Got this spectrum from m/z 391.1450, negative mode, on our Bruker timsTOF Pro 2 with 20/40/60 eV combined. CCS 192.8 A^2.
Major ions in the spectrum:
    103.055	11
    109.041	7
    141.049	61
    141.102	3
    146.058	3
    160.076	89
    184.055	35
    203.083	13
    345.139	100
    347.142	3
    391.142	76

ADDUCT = [M+HCOO]-
FORMULA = C17H22N4O2S
SMILES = O=C(NC)c1cccc(CCNC(=O)NC(C)c2csc(C)n2)c1
NAME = N-methyl-3-[2-({[1-(2-methyl-1,3-thiazol-4-yl)ethyl]carbamoyl}amino)ethyl]benzamide
